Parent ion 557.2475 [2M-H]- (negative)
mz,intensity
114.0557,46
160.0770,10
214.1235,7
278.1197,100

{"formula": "C15H18FNO3", "fragments": "278.1197 C15H17FNO3-; 160.0770 C10H10NO-; 114.0557 C5H8NO2-", "smiles": "C(C)(CC(=O)N1CCC(C(=O)O)C1)c1ccccc1F", "instrument": "Bruker timsTOF Pro 2", "collision_energy": "40 eV", "ccs": "230.2"}
